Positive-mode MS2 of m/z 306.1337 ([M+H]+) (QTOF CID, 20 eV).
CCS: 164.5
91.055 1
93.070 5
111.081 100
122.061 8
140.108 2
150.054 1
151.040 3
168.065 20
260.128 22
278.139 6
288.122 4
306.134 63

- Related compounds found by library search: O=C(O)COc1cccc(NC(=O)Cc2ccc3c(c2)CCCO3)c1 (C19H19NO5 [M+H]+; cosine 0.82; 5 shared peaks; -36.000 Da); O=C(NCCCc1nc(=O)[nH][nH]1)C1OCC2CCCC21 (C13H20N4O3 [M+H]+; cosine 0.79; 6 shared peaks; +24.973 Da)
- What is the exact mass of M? 305.1263
- Molecular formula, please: C16H19NO5
- Top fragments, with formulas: 260.128 C15H18NO3+, 168.065 C8H10NO3+, 111.081 C7H11O+
- Can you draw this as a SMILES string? O=C(O)C1c2ccoc2CCN1C(=O)C1OCC2CCCC21
